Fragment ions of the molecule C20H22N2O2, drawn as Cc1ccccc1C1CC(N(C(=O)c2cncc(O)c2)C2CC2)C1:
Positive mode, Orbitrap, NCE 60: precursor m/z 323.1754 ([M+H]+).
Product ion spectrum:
94.0283; 749 C5H4NO+ | 96.0440; 393 C5H6NO+ | 105.0694; 1000 C8H9+ | 117.0695; 542 C9H9+ | 122.0232; 717 C6H4NO2+ | 124.0388; 726 C6H6NO2+ | 130.0773; 694 C10H10+ | 134.0596; 389 C8H8NO+
